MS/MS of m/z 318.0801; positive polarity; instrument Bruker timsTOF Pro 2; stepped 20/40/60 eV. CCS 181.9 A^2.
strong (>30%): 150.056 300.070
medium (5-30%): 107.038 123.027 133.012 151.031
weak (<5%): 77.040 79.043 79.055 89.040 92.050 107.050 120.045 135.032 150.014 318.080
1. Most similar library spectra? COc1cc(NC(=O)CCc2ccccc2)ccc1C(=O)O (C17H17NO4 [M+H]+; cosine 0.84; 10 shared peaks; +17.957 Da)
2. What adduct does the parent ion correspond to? [M+H]+
3. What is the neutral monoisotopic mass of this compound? 317.0722
4. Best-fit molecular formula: C16H15NO4S
5. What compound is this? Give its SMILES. COc1cc(NC(=O)C2CC2c2ccsc2)ccc1C(=O)O
6. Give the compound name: rac-2-methoxy-4-[(1R,2R)-2-(thiophen-3-yl)cyclopropaneamido]benzoic acid
